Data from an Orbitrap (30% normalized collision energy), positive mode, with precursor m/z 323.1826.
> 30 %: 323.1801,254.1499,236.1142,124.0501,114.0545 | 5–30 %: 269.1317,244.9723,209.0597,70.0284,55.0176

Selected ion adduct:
[M+H]+
Chemical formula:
C14H22N6O3
Compound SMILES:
O=C(CCn1cncn1)N1CCN(C(=O)N2CCOCC2)CC1
Assigned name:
4-({4-[3-(1H-1,2,4-triazol-1-yl)propanoyl]-1-piperazinyl}carbonyl)morpholine
